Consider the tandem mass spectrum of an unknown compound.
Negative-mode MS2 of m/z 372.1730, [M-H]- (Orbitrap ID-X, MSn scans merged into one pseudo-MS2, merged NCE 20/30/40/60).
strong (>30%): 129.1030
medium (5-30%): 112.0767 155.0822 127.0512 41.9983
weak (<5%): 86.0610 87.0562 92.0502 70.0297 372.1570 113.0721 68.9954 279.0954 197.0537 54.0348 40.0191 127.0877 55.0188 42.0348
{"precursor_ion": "C20H23FN3O3-", "fragments": "155.0822 C7H11N2O2-, 129.1030 C6H13N2O-, 112.0767 C6H10NO-", "diagnostic_ions": "41.9983 = cyanate", "formula": "C20H24FN3O3", "groups": "amide, urea, benzene ring, aryl fluoride", "smiles": "CCCNC(=O)C(C)NC(=O)NCc1cccc(Oc2ccccc2F)c1"}
